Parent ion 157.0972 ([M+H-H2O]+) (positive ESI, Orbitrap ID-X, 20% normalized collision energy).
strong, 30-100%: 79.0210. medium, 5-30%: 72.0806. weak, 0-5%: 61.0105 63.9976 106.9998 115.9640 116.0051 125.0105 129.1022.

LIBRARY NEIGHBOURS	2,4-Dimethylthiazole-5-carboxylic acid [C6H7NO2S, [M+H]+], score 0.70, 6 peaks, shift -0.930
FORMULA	C7H14N2O3
DIAGNOSTIC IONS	72.0806 = valine immonium
CLASS	Organic acids and derivatives > Carboxylic acids and derivatives > Amino acids, peptides, and analogues
GROUPS	carboxylic acid; amide; primary amine
SMILES	CC(C)C(NC(=O)CN)C(=O)O
NAME	Glycyl-L-valine
